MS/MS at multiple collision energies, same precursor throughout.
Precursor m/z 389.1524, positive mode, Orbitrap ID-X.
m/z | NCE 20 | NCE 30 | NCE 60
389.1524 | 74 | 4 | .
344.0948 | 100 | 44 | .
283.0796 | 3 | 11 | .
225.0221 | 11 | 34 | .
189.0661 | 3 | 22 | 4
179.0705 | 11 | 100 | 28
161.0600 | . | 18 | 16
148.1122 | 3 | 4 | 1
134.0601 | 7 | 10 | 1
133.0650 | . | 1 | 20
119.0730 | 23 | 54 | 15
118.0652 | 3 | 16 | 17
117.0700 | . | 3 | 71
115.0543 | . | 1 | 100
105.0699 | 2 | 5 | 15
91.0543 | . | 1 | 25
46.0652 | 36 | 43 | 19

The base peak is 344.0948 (C18H18NO4S+) when the collision energy is low and 115.0543 (C9H7+) when it is high.
Adduct: [M+H]+
Fragments: 344.0948 C18H18NO4S+; 283.0796 C17H15O2S+; 225.0221 C10H9O4S+; 161.0600 C10H9O2+; 133.0650 C9H9O+; 119.0730 C8H9N+; 118.0652 C8H8N+; 117.0700 C9H9+
Formula: C20H24N2O4S
Smiles: c1ccccc1C(CNS(=O)(=O)c1cc(C(=O)O)cc2c1CCC2)N(C)C
